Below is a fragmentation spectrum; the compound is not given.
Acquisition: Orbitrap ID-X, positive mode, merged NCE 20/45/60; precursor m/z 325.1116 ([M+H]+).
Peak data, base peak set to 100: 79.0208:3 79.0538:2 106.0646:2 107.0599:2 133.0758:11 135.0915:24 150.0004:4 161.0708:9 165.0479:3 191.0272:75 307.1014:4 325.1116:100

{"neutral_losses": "H2O (water) to 307.1014", "formula": "C17H16N4OS", "rdbe": "12", "groups": "amide, benzene ring, thiazole, pyrimidine", "smiles": "c1cc(NC(=O)c2ncnc3c2CCCC3)cc2nc(C)sc12"}
